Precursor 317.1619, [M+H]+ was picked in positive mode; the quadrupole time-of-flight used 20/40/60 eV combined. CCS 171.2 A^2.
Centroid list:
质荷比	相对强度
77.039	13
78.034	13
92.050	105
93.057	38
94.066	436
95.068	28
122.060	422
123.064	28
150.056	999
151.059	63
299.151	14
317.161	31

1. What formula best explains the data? C16H20N4O3
2. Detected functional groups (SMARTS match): amide; pyridine; pyrazole
3. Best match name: N-[(2S,3S)-2-(1-methyl-1H-pyrazol-5-yl)oxolan-3-yl]-2-(4-methyl-2-oxo-1,2-dihydropyridin-1-yl)acetamide
4. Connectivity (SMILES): Cc1ccn(CC(=O)NC2CCOC2c2ccnn2C)c(=O)c1
